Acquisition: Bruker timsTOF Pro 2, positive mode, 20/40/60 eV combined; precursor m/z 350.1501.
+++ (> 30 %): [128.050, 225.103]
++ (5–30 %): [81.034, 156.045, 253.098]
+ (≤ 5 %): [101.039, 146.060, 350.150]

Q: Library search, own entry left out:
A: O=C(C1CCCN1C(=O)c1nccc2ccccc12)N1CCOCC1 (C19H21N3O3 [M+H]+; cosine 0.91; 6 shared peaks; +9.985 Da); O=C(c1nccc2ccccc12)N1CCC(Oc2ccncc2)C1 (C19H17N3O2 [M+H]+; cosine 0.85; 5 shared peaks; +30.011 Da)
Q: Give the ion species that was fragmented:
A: [M+H]+
Q: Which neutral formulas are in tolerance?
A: C20H19N3O3 (+0.5 ppm), C13H19N9OS (-1.4 ppm), C11H26F2N3O3PS (+7.9 ppm); 65 CHNOPSFCl formulas within 10 ppm
Q: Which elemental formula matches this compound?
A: C20H19N3O3
Q: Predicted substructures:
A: amide; benzene ring; pyridine; pyrrolidine; furan
Q: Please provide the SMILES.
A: O=C(NCc1ccco1)C1CCCN1C(=O)c1ccc2ccccc2n1
